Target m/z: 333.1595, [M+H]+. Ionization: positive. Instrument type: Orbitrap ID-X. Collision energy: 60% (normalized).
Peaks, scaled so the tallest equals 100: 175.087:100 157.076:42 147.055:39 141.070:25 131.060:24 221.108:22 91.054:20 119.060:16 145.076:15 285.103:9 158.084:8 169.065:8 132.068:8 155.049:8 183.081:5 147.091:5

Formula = C21H20N2O2
Smiles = c1ccc2c(OCCn3c(COC)nc4ccccc43)cccc2c1
